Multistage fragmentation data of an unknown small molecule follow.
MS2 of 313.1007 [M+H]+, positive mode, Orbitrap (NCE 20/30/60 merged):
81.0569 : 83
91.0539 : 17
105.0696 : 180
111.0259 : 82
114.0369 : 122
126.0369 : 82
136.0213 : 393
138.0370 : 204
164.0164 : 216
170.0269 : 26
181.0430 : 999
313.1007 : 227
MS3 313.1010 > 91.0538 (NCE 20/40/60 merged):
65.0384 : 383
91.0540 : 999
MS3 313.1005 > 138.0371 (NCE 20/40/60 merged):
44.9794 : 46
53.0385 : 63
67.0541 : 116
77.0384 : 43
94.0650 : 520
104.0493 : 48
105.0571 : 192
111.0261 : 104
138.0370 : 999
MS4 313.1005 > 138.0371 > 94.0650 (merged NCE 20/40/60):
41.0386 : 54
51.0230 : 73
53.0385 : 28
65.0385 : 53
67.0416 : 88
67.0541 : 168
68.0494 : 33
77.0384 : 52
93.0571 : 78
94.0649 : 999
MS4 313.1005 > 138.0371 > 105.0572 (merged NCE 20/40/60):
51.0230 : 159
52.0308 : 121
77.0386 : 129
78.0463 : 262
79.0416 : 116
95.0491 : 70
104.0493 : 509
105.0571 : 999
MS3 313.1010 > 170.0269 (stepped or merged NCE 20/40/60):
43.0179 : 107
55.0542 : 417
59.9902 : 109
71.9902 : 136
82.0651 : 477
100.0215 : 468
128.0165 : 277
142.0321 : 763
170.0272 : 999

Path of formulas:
C17H17N2O2S+ -(C10H10N2O2S)-> C7H7+
C17H17N2O2S+ -(C10H9NO2)-> C7H8NS+ -(CS)-> C6H8N+
C17H17N2O2S+ -(C10H9NO2)-> C7H8NS+ -(HS)-> C7H7N+
Empirical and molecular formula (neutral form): C17H16N2O2S
Structure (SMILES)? Cc1ccc(CC(=O)Nc2cc(-c3ccc(C)s3)no2)cc1
Which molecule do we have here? 2-(4-METHYLPHENYL)-N-[3-(5-METHYLTHIOPHEN-2-YL)-1,2-OXAZOL-5-YL]ACETAMIDE
